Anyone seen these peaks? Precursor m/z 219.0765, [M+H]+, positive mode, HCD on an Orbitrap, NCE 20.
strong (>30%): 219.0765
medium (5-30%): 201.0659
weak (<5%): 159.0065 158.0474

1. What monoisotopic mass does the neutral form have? 218.0691
2. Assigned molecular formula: C11H10N2O3
3. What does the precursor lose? H2O (water) to 201.0659
4. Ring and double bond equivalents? 8
5. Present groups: carboxylic acid; methoxy; benzene ring; pyrazole
6. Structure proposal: COc1ccc(-n2ccc(C(=O)O)n2)cc1
